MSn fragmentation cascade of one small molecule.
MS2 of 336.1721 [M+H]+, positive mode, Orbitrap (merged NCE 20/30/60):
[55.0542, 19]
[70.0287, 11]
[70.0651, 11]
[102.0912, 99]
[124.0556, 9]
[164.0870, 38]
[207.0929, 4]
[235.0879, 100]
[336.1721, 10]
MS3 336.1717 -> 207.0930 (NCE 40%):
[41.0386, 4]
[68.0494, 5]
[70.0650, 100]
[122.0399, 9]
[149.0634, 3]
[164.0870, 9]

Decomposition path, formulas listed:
C17H23FN3O3+ -(C6H11NO2)-> C11H12FN2O+
FORMULA	C17H22FN3O3
SMILES	C1(=O)C(NC(=O)N2CCCOCC2)CCCN1c1ccccc1F
